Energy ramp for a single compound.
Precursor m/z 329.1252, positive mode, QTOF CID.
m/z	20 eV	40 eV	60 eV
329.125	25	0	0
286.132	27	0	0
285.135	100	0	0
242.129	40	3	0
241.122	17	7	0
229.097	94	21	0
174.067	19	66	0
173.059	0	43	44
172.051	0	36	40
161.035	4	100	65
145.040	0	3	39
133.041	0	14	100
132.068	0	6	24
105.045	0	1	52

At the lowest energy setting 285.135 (C15H17N4O2+) is the base peak; at the highest, 133.041 (C7H5N2O+) is.
ADDUCT: [M+H-NH3]+
FORMULA: C16H19N5O4
SMILES: NC(=O)C(NC(=O)c1ccc2c(c1)[nH]c(=O)n2C1CCCC1)C(N)=O
